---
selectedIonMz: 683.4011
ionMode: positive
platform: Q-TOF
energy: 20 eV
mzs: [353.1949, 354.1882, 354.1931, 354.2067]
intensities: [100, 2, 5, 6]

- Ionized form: [2M+Na]+
- Mass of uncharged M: 330.2056
- Give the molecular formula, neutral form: C18H26N4O2
